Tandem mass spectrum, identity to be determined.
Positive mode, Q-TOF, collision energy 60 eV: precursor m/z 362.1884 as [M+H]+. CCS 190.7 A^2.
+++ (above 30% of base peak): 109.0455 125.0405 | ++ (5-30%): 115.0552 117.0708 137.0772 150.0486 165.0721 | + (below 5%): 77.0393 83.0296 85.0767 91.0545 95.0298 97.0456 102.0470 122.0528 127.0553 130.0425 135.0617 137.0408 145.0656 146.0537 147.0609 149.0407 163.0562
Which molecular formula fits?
C19H24FN3O3
Structure, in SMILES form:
CCCc1noc(CCCC(=O)NC2CCCOc3cc(F)ccc32)n1
Identify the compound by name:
N-(8-fluoro-2,3,4,5-tetrahydro-1-benzoxepin-5-yl)-4-(3-propyl-1,2,4-oxadiazol-5-yl)butanamide
